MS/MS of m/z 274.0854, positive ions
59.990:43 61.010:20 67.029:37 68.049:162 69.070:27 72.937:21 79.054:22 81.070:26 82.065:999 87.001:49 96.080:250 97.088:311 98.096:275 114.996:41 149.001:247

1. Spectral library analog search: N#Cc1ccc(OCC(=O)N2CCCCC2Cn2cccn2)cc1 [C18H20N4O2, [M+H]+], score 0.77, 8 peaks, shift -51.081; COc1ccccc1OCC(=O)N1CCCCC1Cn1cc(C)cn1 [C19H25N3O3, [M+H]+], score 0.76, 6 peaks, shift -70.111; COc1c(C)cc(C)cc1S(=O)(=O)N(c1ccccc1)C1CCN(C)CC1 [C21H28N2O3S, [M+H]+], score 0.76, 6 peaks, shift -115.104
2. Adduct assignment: [M+H]+
3. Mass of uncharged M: 273.0783
4. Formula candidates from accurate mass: C10H15N3O4S (-0.7 ppm), C11H8FN7O (+2.5 ppm), C18H11NO2 (-3.1 ppm), C10H13ClFN5O (-4.2 ppm); 17 CHNOPSFCl formulas within 5 ppm
5. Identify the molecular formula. C10H15N3O4S
6. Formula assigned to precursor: C10H16N3O4S+
7. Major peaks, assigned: 98.096 C6H12N+, 97.088 C6H11N+, 82.065 C5H8N+
8. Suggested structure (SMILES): N1(S(=O)(=O)c2cnc[nH]2)CCC(CC)(C(=O)O)C1
9. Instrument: Orbitrap ID-X
10. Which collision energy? NCE 60%
